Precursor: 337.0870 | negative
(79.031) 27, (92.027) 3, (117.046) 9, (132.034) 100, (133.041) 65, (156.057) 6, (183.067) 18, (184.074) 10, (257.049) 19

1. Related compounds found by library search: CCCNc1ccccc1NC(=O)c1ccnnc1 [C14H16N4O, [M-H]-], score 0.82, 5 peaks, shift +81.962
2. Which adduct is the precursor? [M-H]-
3. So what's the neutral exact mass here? 338.0934
4. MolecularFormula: C18H15ClN4O
5. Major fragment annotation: 257.049 C14H10ClN2O-, 183.067 C10H7N4-, 133.041 C7H5N2O-, 117.046 C7H5N2-, 79.031 C4H3N2-
6. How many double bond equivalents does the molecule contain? 13
7. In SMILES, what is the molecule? c1cc(Cl)ccc1CNc1ccccc1NC(=O)c1ccnnc1
8. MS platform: Bruker timsTOF Pro 2
9. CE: 40 eV
10. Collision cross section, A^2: 183.6
